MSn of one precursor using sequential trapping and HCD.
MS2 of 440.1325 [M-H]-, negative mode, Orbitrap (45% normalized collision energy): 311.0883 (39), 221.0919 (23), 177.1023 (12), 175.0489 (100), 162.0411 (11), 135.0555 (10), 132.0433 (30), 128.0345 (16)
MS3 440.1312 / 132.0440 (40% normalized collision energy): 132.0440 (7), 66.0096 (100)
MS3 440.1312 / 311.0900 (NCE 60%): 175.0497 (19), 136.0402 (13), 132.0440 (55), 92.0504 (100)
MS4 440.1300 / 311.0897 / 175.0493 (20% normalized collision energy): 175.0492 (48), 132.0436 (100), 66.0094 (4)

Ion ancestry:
C19H18N7O6-, minus C13H14N3O6 gives C6H4N4-
Elemental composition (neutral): C19H19N7O6. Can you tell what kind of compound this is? Carboxylic acids and derivatives / Amino acids, peptides, and analogues. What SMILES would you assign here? Nc1nc(=O)c2nc(CNc3ccc(C(=O)NC(CCC(=O)O)C(=O)O)cc3)cnc2[nH]1. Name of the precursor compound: 2-((4-((2-Amino-4-Oxo-1H-Pteridin-6-Yl)Methylamino)Benzoyl)Amino)Pentanedioic Acid.
